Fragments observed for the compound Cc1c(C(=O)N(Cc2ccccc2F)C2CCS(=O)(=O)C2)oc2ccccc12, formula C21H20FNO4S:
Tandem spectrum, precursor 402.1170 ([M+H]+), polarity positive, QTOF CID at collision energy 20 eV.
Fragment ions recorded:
109.0456:972 145.0653:25 159.0448:616 162.0226:67 213.1082:79 241.1025:999 267.0816:21 402.1170:23
CCS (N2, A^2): 191.1
